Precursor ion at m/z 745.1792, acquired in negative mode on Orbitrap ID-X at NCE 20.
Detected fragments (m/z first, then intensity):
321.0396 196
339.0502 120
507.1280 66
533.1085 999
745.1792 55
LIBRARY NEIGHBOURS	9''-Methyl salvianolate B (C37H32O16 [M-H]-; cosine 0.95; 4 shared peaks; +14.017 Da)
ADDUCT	[M-H]-
FORMULA	C38H34O16
FRAGMENTS	533.1085 C28H21O11-; 507.1280 C27H23O10-; 339.0502 C18H11O7-; 321.0396 C18H9O6-
RDBE	22
CLASS	Phenylpropanoids and polyketides > 2-arylbenzofuran flavonoids
NP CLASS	Shikimates and Phenylpropanoids > Lignans > Neolignans
SMILES	COC(=O)C(Cc1ccc(O)c(O)c1)OC(=O)C=Cc1ccc(O)c2c1C(C(=O)OC(Cc1ccc(O)c(O)c1)C(=O)OC)C(c1ccc(O)c(O)c1)O2
NAME	Dimethyl lithospermate B
REPORTED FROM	Salvia przewalskii, Cynoglossum stylosum
